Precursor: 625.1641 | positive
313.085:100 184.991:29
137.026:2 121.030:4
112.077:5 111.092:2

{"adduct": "[2M+H]+", "formula": "C13H16N2O5S", "smiles": "c1(S(=O)(=O)NC2CCC(=O)NC2C)ccc2c(c1)OCO2", "name": "N-(2-methyl-6-oxopiperidin-3-yl)-1,3-dioxaindane-5-sulfonamide", "instrument": "Bruker timsTOF Pro 2", "collision_energy": "40 eV", "ccs": "234.4"}
